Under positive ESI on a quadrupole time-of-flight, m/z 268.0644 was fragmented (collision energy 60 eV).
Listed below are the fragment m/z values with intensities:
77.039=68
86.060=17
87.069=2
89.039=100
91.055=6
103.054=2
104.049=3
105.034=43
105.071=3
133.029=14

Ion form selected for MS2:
[M+H]+
Monoisotopic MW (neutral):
267.0565
Which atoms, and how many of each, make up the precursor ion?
C12H14NO4S+
Product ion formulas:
91.055 C7H7+, 89.039 C7H5+, 86.060 C4H8NO+, 77.039 C6H5+
Formula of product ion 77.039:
C6H5+
Single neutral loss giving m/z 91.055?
C5H7NO4S
Which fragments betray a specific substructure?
77.039 = phenyl
What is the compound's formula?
C12H13NO4S
Compute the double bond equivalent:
7
Structural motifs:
sulfonamide; benzene ring; morpholine; furan
Best-matching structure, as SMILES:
S(=O)(=O)(c1cc2ccccc2o1)N1CCOCC1
